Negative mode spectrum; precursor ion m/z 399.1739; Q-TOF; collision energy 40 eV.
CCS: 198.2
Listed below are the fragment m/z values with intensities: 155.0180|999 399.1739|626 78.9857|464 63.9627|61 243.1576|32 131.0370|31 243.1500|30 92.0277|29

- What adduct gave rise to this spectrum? [M-H]-
- What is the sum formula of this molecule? C22H28N2O3S
- Write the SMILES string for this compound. CN(Cc1ccccc1NC(=O)c1cccc(S(C)(=O)=O)c1)C1CCCCC1
